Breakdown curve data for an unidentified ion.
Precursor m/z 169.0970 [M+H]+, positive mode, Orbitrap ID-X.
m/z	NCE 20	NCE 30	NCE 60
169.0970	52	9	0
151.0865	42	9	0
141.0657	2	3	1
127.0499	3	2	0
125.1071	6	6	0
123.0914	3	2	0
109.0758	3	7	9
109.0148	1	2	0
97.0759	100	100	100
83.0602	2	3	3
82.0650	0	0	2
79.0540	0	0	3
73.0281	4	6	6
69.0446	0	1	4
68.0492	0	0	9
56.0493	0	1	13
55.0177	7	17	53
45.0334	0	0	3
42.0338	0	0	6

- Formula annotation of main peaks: 151.0865 C8H11N2O+; 97.0759 C5H9N2+; 55.0177 C3H3O+
- Molecular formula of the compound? C8H12N2O2
- Which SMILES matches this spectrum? OC(=O)CCn1nc(C)cc1C
